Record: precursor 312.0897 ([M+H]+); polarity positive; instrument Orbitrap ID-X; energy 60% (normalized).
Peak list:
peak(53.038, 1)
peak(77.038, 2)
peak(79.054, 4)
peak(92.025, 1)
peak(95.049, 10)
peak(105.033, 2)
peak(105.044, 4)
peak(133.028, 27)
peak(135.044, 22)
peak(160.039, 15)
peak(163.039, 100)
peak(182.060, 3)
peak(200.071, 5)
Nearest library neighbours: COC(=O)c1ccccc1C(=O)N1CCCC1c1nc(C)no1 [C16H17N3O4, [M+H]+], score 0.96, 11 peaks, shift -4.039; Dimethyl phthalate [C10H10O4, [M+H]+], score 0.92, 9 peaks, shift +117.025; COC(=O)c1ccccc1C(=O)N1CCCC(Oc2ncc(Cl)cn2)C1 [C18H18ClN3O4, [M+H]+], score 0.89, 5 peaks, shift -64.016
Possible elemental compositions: C14H17NO5S (-1.0 ppm), C8H16F3NO8 (-1.2 ppm), C15H18FNOS2 (+3.3 ppm); 25 CHNOPSFCl formulas within 5 ppm
Predicted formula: C14H17NO5S
Peak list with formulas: 200.071 C12H10NO2+; 163.039 C9H7O3+; 160.039 C9H6NO2+; 135.044 C8H7O2+; 133.028 C8H5O2+; 95.049 C6H7O+; 79.054 C6H7+
Peaks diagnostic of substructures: 105.033 = benzoyl
List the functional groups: ester; amide; sulfone; methoxy; benzene ring; pyrrolidine
Elucidated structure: COC(=O)c1ccccc1C(=O)N1CCC(S(C)(=O)=O)C1
